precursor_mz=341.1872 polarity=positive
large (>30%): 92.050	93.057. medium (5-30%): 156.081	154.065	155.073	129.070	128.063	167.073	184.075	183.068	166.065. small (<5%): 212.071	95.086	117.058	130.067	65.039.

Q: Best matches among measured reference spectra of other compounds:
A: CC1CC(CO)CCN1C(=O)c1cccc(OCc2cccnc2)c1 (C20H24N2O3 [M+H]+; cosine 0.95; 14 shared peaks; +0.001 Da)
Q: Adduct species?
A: [M+H]+
Q: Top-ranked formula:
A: C20H24N2O3
Q: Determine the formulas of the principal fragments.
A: 156.081 C11H10N+, 93.057 C6H7N+, 92.050 C6H6N+
Q: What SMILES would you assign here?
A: O=C(NC1CCCCC1CO)c1cccc(OCc2cccnc2)c1
Q: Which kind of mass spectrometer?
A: Bruker timsTOF Pro 2
Q: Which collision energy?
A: 60 eV
